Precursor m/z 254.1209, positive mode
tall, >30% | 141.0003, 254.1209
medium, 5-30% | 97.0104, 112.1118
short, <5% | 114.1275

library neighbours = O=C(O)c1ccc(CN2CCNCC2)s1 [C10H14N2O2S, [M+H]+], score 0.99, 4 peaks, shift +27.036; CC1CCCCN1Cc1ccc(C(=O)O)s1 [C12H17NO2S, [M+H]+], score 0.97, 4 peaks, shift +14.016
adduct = [M+H]+
formula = C13H19NO2S
rdbe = 5
smiles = c1(CN2C(C)CCCC2C)ccc(C(=O)O)s1
instrument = Orbitrap ID-X
collision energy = 20% (normalized)
